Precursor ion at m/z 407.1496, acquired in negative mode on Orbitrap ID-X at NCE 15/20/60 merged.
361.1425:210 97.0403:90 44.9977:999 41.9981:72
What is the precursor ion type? [M+HCOO]-
Mass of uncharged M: 362.1510
Determine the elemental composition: C18H23ClN4O2
Annotate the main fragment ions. 361.1425 C18H22ClN4O2-, 97.0403 C4H5N2O-, 41.9981 CNO-
What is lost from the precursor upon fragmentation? CH2O2 (formic acid from the adduct) to 361.1425
Annotated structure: CCc1nnc(CNc2ccc(C(=O)N3CCCCC3C)c(Cl)c2)o1
